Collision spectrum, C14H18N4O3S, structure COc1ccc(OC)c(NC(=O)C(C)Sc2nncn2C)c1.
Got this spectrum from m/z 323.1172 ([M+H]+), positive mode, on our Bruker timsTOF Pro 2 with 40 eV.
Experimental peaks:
116.028 7
133.053 9
134.060 8
138.057 10
142.044 100
148.076 13
149.084 17
150.056 35
151.064 16
153.080 8
162.056 26
165.079 14
170.039 26
177.079 30
180.103 34
Collision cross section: 178.1
